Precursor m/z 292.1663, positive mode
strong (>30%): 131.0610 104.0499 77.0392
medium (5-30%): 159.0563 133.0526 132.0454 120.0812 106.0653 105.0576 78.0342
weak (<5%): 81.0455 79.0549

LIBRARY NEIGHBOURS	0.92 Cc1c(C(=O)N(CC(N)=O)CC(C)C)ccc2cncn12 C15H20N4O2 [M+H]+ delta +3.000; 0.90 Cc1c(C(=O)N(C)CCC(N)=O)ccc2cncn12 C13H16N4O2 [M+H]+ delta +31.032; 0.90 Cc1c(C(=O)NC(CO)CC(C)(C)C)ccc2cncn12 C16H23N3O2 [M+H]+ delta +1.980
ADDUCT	[M+H]+
NEUTRAL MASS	291.1583
CANDIDATE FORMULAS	C15H21N3O3 (+2.5 ppm), C14H26ClNO3 (-3.8 ppm), C13H18FN7 (-6.0 ppm), C8H18FN9O2 (+7.8 ppm), C10H19F2N7O (-9.9 ppm); 15 CHNOPSFCl formulas within 10 ppm
FORMULA	C15H21N3O3
FRAGMENTS	159.0563 C9H7N2O+, 131.0610 C8H7N2+, 106.0653 C7H8N+, 105.0576 C7H7N+, 104.0499 C7H6N+, 78.0342 C5H4N+
GROUPS	amide; alcohol; pyridine; imidazole
SMILES	Cc1c(C(=O)N(C)CC(C)(CO)CO)ccc2cncn12
INSTRUMENT	Bruker timsTOF Pro 2
COLLISION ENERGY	60 eV
CCS	171.4
